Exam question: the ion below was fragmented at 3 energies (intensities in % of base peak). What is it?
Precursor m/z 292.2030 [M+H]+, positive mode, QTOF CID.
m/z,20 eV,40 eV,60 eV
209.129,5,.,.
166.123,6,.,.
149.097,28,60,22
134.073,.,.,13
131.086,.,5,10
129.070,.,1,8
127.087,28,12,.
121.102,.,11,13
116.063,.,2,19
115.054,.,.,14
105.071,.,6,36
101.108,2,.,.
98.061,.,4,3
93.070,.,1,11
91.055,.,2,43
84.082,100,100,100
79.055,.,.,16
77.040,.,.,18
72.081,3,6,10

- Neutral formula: C16H25N3O2
- Library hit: 3-[2-(1-aminocyclopropyl)ethyl]-1-[2-(4-hydroxy-3,5-dimethylphenyl)ethyl]urea
- Output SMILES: Cc1cc(CCNC(=O)NCCC2(N)CC2)cc(C)c1O
